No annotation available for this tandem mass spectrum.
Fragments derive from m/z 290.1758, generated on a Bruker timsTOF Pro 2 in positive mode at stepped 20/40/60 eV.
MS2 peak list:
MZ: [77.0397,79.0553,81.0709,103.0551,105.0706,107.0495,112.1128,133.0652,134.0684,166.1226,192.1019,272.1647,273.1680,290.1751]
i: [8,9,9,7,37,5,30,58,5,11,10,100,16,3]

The [M+H]+ assignment implies a neutral mass of 290.1758 - 1.0073 = 289.1685 Da.
Within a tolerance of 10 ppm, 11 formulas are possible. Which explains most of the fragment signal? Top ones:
C10H23N7OS +0.2 ppm, 72%
C17H23NO3 +2.5 ppm, 93%
C15H20FN5 -6.1 ppm, 57%
C11H24N5O2P +6.1 ppm, 73%
C10H20FN7O2 +7.9 ppm, 73%
Formula C17H23NO3 matches the most product ion signal (+2.5 ppm, 7 rings plus double bonds).
How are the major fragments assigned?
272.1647 C17H22NO2+, loss of water (H2O)
192.1019 C11H14NO2+, loss of C6H10O
166.1226 C10H16NO+, loss of C7H8O2
133.0652 C9H9O+, loss of C8H15NO2
112.1128 C7H14N+, loss of C10H10O3
105.0706 C8H9+, loss of C9H15NO3
79.0553 C6H7+, loss of C11H17NO3
The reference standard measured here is N-[(1-hydroxycyclopentyl)methyl]-N-methyl-3,4-dihydro-2H-1-benzopyran-2-carboxamide, C17H23NO3, CN(CC1(O)CCCC1)C(=O)C1CCc2ccccc2O1.
